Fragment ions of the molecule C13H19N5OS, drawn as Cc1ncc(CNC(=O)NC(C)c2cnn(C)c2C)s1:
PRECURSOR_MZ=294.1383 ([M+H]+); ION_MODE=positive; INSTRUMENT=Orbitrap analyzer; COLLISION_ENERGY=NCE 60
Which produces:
[(155.027 50) <C6H7N2OS+> | (123.092 100) <C7H11N2+> | (113.029 14) <C5H7NS+> | (112.021 16) <C5H6NS+> | (100.021 9) <C4H6NS+> | (97.076 23) <C5H9N2+> | (70.028 11) <C3H4NO+> | (56.049 9) <C3H6N+>]
